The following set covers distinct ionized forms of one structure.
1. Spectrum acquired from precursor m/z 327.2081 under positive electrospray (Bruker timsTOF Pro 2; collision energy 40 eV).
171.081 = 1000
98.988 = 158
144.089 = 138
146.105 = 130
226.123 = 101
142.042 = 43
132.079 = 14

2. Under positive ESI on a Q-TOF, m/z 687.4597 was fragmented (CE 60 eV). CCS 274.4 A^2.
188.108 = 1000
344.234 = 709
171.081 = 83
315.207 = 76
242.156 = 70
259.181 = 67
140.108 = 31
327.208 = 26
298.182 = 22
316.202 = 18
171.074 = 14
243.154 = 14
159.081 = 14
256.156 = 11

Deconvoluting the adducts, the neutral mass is 343.2274 from 327.2081 as [M+H-NH3]+, 343.2262 from 687.4597 as [2M+H]+.
What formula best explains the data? C20H29N3O2. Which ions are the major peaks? from the [M+H-NH3]+ precursor, 226.123 C15H16NO+; 171.081 C12H11O+; 144.089 C6H12N2O2+; 142.042 C10H6O+. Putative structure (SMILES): c12ccc(C(=O)N3CC(C)(C)OC4(CNC4)C3)cc1C(CN)CCC2.
